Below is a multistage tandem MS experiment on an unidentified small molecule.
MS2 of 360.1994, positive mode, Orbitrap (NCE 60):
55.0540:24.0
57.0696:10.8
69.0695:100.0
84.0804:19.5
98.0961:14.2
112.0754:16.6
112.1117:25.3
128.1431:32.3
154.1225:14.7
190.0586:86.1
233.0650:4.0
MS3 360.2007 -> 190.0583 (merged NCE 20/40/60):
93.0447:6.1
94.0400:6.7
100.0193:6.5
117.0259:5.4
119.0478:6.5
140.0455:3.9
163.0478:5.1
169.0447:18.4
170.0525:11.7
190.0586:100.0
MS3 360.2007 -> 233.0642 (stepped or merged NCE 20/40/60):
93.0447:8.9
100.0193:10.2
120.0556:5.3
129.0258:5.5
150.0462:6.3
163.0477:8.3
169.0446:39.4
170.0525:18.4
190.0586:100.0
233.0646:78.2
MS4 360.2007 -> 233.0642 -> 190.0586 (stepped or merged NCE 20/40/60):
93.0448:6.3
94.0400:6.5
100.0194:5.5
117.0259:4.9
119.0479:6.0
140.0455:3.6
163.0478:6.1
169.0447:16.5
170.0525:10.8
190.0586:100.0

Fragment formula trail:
C16H25F3N5O+ -(C9H18N2O)-> C7H7F3N3+
C16H25F3N5O+ -(C8H17N)-> C8H8F3N4O+ -(CHNO)-> C7H7F3N3+
Which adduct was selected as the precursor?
[M+H]+
MolecularFormula:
C16H24F3N5O
Structural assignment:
CC1(C)CCCN(C(=O)NCCNc2nccc(C(F)(F)F)n2)CC1
